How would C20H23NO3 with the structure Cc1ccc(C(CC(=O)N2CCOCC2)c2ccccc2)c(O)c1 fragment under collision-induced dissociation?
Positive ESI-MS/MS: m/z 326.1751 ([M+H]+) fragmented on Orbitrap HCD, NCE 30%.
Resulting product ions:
70.0283 (70)
86.0596 (37)
88.0752 (27)
114.0545 (1000)
138.0545 (56)
161.1321 (61)
197.0958 (110)
326.1728 (54)
